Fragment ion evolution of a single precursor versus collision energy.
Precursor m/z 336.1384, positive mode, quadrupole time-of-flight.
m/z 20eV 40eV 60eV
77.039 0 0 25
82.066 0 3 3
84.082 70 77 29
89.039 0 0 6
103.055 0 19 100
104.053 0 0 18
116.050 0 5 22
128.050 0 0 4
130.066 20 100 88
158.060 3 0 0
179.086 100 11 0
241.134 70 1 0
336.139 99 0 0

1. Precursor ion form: [M+H]+
2. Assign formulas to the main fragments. 241.134 C15H17N2O+, 130.066 C9H8N+, 116.050 C8H6N+, 104.053 C4H10NS+, 103.055 C8H7+, 84.082 C5H10N+, 77.039 C6H5+
3. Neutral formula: C16H21N3O3S
4. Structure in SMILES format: C1CC(NS(C)(=O)=O)CCN1C(=O)CCc1ccc(C#N)cc1
